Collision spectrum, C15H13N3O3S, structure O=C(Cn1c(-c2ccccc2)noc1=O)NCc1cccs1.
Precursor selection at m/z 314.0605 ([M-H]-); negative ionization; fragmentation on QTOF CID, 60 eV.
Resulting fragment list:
strong (>30%): 82.9962 [C4H3S-]
medium (5-30%): 102.0347 161.0378 161.0329 117.0455 [C7H5N2-] 162.0360
weak (<5%): 110.0067 [C5H4NS-] 125.0129
CCS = 168.7
